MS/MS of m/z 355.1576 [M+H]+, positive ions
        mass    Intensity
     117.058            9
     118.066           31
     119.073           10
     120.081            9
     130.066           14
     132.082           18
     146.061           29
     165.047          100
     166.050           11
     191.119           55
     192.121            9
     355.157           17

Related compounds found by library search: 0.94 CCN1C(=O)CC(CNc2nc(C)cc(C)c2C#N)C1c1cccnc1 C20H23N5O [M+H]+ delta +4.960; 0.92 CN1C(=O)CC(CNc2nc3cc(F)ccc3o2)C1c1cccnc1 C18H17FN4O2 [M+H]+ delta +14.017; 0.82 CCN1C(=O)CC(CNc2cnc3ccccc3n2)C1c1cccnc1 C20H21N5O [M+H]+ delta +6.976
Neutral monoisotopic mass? 354.1492
Formula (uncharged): C19H19FN4O2
Exercise: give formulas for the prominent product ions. 165.047 C8H6FN2O+; 120.081 C8H10N+
Neutral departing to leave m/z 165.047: C11H14N2O
Write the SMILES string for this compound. CCN1C(=O)CC(CNc2nc3cc(F)ccc3o2)C1c1cccnc1
Instrument: Bruker timsTOF Pro 2
Energy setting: 40 eV
Collision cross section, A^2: 184.2
